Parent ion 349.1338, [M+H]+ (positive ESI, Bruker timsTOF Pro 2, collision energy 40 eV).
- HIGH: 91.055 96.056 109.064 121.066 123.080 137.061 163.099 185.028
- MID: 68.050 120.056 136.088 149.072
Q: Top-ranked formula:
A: C16H20N4O3S
Q: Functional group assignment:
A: methoxy, aniline nitrogen, sulfonamide, benzene ring, piperazine
Q: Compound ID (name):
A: 2-[4-(4-methoxy-3-methylbenzenesulfonyl)piperazin-1-yl]pyrazine
Q: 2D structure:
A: COc1ccc(S(=O)(=O)N2CCN(c3cnccn3)CC2)cc1C
